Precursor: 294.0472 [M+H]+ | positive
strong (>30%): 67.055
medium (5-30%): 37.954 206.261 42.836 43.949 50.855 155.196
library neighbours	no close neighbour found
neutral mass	293.0392
candidate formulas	C10H15NO5S2 (+2.6 ppm), C7H11ClF3N3O4 (+3.1 ppm), C6H11F3N3O5P (+3.7 ppm), C15H13Cl2NO (+8.5 ppm); 53 CHNOPSFCl formulas within 10 ppm
formula	C10H15NO5S2
smiles	COCC(NS(=O)(=O)c1cc(C)c(C)s1)C(=O)O
name	2-(4,5-dimethylthiophene-2-sulfonamido)-3-methoxypropanoic acid
instrument	Bruker timsTOF Pro 2
collision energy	20/40/60 eV combined
ccs	227.4
